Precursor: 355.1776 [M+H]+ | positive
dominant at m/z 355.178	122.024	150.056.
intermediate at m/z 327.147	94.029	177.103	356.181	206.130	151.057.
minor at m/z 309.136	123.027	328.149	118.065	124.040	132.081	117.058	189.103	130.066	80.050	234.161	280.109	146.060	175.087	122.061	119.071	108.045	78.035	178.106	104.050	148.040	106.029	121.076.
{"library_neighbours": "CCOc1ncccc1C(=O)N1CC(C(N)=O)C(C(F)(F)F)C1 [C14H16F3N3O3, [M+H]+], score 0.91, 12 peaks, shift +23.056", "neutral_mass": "354.1692", "formula": "C19H22N4O3", "smiles": "CCOc1ncccc1C(=O)NCC1CC(=O)N(C)C1c1cccnc1", "instrument": "Bruker timsTOF Pro 2", "collision_energy": "20/40/60 eV combined", "ccs": "190.1"}
